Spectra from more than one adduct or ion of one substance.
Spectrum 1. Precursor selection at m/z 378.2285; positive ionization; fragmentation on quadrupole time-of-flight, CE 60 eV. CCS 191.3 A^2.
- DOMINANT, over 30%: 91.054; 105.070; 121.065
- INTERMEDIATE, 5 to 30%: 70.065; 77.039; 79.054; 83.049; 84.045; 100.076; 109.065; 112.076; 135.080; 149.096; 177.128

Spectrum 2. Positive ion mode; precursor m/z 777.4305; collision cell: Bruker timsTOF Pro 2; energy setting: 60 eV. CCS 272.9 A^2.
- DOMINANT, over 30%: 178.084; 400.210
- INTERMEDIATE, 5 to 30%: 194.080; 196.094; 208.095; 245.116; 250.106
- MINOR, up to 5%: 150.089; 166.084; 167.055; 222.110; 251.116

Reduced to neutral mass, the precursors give 377.2212 from 378.2285 as [M+H]+, 377.2206 from 777.4305 as [2M+Na]+.
Formula: C21H31NO5
Fragments: from the [2M+Na]+ precursor, 400.210 C21H31NNaO5+; 250.106 C11H17NNaO4+; 196.094 C8H15NNaO3+; 194.080 C8H13NNaO3+; 178.084 C8H13NNaO2+
Smiles: Cc1ccc(C(C)C)c(OC(C)C(=O)N(CCC(=O)O)C2CCOCC2)c1
Name: 3-{2-[5-methyl-2-(propan-2-yl)phenoxy]-N-(oxan-4-yl)propanamido}propanoic acid
